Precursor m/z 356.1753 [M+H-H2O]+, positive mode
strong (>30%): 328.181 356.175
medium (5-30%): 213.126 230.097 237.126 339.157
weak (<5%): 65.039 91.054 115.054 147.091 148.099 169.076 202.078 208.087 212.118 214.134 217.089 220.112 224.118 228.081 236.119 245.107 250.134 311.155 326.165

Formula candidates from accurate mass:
C15H33ClNO5P (+0.3 ppm), C23H23N3O2 (-1.2 ppm), C18H23F4N3O (+2.3 ppm); 33 CHNOPSFCl formulas within 5 ppm
Chemical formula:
C23H23N3O2
Assign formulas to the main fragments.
328.181 C22H22N3+, 326.165 C22H20N3+, 236.119 C15H14N3+, 91.054 C7H7+
Calc. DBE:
14
What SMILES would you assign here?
c1ccc(NC(=O)CCC(=O)c2ccccc2)c(-c2cn3c(n2)CCCC3)c1
MS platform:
Orbitrap ID-X, MSn scans merged into one pseudo-MS2
Which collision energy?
merged NCE 20/40/60
